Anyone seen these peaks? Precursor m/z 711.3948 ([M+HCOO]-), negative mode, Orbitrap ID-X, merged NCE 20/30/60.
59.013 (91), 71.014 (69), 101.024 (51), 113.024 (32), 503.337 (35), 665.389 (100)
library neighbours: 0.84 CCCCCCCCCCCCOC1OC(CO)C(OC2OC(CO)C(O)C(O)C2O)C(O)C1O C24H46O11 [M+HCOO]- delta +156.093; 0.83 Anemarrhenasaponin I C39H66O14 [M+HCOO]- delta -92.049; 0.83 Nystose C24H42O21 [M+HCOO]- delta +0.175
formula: C36H58O11
name: 3-(Hexopyranosyloxy)-2,6,23-trihydroxyolean-12-en-28-oic acid
smiles: CC1(C)CCC2(C(=O)O)CCC3(C)C(=CCC4C5(C)CC(O)C(OC6OC(CO)C(O)C(O)C6O)C(C)(CO)C5C(O)CC43C)C2C1
main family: Sapotaceae
